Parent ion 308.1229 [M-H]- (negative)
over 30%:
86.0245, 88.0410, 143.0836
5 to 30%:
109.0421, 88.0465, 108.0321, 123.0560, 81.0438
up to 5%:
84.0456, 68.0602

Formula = C12H18F3N3O3
Fragments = 143.0836 C6H11N2O2-, 123.0560 C6H7N2O-, 108.0321 C5H4N2O-, 88.0410 C3H6NO2-, 86.0245 C3H4NO2-
Smiles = CNC(=O)C1CN(C(=O)NCC2(C(F)(F)F)CC2)CCO1
Instrument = Bruker timsTOF Pro 2
Collision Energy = 60 eV
Ccs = 164.6
